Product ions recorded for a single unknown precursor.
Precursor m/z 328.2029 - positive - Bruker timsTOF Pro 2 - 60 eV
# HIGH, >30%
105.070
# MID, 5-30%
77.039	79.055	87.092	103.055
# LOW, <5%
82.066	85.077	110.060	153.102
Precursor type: [M+H]+
What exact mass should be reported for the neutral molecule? 327.1947
Q: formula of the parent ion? C19H26N3O2+
Main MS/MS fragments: 105.070 C8H9+, 87.092 C4H11N2+, 77.039 C6H5+
Interpret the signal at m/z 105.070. C8H9+
Precursor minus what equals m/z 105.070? C11H17N3O2
Characteristic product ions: 77.039 = phenyl
Suggest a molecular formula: C19H25N3O2
Calc. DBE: 9
Which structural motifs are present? amide, nitrile, benzene ring, piperazine
Structure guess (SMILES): Cc1ccc(CC(=O)N2CCN(C(=O)CC(C)(C)C#N)CC2)cc1
